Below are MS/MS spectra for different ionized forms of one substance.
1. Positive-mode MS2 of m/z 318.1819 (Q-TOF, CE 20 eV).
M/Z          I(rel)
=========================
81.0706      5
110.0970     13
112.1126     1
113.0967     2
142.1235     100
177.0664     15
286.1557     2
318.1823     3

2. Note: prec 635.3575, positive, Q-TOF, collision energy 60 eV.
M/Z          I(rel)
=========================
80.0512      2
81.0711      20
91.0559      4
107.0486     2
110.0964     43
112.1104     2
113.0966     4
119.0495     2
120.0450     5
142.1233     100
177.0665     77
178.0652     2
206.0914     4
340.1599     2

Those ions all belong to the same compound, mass 317.1746 from 318.1819 as [M+H]+; 317.1751 from 635.3575 as [2M+H]+.
Question: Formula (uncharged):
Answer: C17H23N3O3
Question: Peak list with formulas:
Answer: from the [M+H]+ precursor, 177.0664 C9H9N2O2+, 142.1235 C8H16NO+, 110.0970 C7H12N+, 81.0706 C6H9+
Question: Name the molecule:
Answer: (1R,2R)-2-methoxy-N-{[5-(2-methoxyphenyl)-1,3,4-oxadiazol-2-yl]methyl}cyclohexan-1-amine
Question: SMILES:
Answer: c1cccc(OC)c1-c1nnc(CNC2CCCCC2OC)o1
